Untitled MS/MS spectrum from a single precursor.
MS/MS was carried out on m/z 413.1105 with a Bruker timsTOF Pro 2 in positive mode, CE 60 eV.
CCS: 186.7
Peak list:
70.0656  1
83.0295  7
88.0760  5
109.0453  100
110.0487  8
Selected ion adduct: [M+H]+. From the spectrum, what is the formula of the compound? C19H22ClFN2O3S. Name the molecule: N-[2-(2-chlorophenyl)-2-(morpholin-4-yl)ethyl]-1-(4-fluorophenyl)methanesulfonamide. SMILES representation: O=S(=O)(Cc1ccc(F)cc1)NCC(c1ccccc1Cl)N1CCOCC1.
